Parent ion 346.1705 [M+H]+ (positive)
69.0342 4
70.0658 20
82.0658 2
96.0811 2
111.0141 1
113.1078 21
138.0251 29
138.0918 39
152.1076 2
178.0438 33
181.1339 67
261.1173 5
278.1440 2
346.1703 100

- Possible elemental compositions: C18H29Cl2NO (+1.7 ppm), C11H22F3N5O4 (+2.4 ppm), C17H23N5OS (+2.6 ppm), C21H25ClFN (-7.9 ppm); 46 CHNOPSFCl formulas within 10 ppm
- What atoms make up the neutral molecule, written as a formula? C17H23N5OS
- What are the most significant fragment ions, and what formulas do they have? 181.1339 C10H17N2O+; 178.0438 C8H8N3S+; 138.0918 C8H12NO+; 138.0251 C6H6N2S+; 113.1078 C6H13N2+
- 2D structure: Cn1cc(-c2csc(CN3CCC(NC(=O)C4CC4)CC3)n2)cn1
- Which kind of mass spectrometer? Bruker timsTOF Pro 2
- Which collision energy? 20/40/60 eV combined
- CCS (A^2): 185.6
